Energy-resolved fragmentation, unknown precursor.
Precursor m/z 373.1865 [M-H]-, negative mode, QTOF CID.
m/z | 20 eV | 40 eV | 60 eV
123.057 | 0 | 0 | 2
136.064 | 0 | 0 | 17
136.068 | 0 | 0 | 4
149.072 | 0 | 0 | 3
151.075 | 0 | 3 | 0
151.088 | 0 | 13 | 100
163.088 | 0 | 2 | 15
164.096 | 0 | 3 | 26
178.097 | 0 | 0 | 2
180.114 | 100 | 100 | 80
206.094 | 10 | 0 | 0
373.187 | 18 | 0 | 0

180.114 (C9H14N3O-) is most intense at low collision energy but is overtaken by 151.088 (C8H11N2O-) at high collision energy.
Elemental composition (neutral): C17H25F3N4O2
What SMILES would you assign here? CCc1n[nH]c(=O)c(CNC(=O)NC2CCC(C(F)(F)F)CC2)c1CC
